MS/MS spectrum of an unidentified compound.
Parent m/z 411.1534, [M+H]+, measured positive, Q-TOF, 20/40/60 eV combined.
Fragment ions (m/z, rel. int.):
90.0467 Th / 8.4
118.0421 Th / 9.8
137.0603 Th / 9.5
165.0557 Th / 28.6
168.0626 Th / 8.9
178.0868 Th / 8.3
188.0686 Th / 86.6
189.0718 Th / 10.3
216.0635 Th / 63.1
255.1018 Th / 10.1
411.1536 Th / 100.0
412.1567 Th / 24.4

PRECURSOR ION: C20H22F3N2O4+
FRAGMENTS: 255.1018 C16H15O3+, 216.0635 C10H9F3NO+, 188.0686 C9H9F3N+, 178.0868 C10H12NO2+, 137.0603 C8H9O2+, 90.0467 C7H6+
FORMULA: C20H21F3N2O4
RDBE: 10
NAME: 3,5-dimethoxy-N-methyl-N-({4-[(2,2,2-trifluoroethyl)carbamoyl]phenyl}methyl)benzamide
SMILES: COc1cc(OC)cc(C(=O)N(C)Cc2ccc(C(=O)NCC(F)(F)F)cc2)c1
